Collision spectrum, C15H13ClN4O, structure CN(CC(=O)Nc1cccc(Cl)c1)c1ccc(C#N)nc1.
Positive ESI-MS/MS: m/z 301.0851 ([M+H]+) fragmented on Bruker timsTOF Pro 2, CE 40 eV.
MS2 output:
92.0493 2 C6H6N+
93.0571 3 C6H7N+
103.0293 3 C6H3N2+
104.0372 10 C6H4N2+
105.0447 7 C6H5N2+
117.0452 3 C7H5N2+
118.0403 2 C6H4N3+
118.0531 12 C7H6N2+
119.0609 16 C7H7N2+
129.0450 3 C8H5N2+
131.0485 3
132.0564 48 C7H6N3+
134.0714 2 C7H8N3+
140.0268 3 C7H7ClN+
144.0561 3 C8H6N3+
145.0404 6 C8H5N2O+
146.0720 100 C8H8N3+
147.0560 4 C8H7N2O+
159.0436 7
174.0670 42 C9H8N3O+
